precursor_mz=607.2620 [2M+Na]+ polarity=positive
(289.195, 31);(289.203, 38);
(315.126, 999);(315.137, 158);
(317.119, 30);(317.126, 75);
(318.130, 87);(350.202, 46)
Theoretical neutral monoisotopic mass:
292.1358
Formula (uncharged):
C14H20N4OS
Assign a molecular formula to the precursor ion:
C28H40N8NaO2S2+
Index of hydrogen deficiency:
7
Instrument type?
Bruker timsTOF Pro 2
Collision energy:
20 eV
Collision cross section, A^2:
247.6
